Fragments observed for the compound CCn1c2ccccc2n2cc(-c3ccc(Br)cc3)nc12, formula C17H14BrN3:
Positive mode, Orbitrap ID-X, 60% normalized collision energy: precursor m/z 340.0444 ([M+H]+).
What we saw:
233.0946 (100) = C15H11N3+
311.0050 (49) = C15H10BrN3+
232.0868 (27) = C15H10N3+
312.0127 (13) = C15H11BrN3+
340.0436 (11) = C17H15BrN3+
246.1023 (10) = C16H12N3+
261.1258 (8) = C17H15N3+
168.9646 (5)
103.0414 (3)
206.0837 (2)
324.0129 (2) = C16H11BrN3+
